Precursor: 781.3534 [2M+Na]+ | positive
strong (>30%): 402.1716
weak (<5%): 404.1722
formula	C20H29NO4S
instrument	Bruker timsTOF Pro 2
collision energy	40 eV
ccs	275.3
